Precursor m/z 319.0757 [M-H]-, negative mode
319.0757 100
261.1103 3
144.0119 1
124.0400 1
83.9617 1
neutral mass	320.0831
formula	C15H16N2O4S
smiles	COc1cc(=O)[nH]cc1C(=O)N1CCOC(c2ccsc2)C1
instrument	Orbitrap ID-X
collision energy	20% (normalized)
